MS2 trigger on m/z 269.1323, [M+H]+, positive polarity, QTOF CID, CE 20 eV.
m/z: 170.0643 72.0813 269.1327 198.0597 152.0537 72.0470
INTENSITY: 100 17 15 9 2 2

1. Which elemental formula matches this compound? C13H20N2O2S
2. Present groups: amide; primary amine; morpholine; thiophene
3. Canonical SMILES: CC(C)C(N)C(=O)N1CCOC(c2cccs2)C1
